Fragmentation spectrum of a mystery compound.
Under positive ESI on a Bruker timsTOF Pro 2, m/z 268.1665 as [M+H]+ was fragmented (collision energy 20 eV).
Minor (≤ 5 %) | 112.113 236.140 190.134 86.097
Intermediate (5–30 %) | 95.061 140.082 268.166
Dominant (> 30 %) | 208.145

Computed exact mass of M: 267.1583
Key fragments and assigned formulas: 208.145 C11H18N3O+, 140.082 C6H10N3O+, 95.061 C5H7N2+
Which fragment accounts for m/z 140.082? C6H10N3O+
Formula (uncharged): C13H21N3O3
Moieties: ester, amide, methoxy, pyrazole
Annotation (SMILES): C(=O)(NC(C(=O)OC)C(C)(C)C)C(C)n1cccn1
